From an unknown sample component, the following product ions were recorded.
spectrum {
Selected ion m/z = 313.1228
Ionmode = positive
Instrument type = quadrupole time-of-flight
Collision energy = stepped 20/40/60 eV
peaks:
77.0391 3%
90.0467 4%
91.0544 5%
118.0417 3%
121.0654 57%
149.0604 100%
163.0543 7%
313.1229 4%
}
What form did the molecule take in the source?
[M+H]+
Assigned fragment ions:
149.0604 C9H9O2+; 121.0654 C8H9O+; 91.0544 C7H7+
Deduce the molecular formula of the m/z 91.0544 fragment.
C7H7+
Class-specific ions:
91.0544 = benzyl/tropylium, 77.0391 = phenyl
State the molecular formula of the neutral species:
C14H20N2O4S
Structure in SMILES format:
COC(=O)c1ccc(CN(C)S(=O)(=O)N2CCCC2)cc1
